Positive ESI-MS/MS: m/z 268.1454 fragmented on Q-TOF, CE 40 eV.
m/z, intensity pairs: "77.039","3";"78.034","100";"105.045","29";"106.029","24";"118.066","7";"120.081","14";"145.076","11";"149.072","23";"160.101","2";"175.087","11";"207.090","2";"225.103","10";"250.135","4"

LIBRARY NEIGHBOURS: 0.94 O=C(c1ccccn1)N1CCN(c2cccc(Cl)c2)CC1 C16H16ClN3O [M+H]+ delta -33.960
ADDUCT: [M+H-H2O]+
FORMULA: C16H19N3O2
FRAGMENTS: 106.029 C6H4NO+, 105.045 C6H5N2+, 78.034 C5H4N+
GROUPS: amide; methoxy; benzene ring; pyridine
SMILES: COc1ccc(C(C)N(C)c2cc(C(N)=O)ccn2)cc1
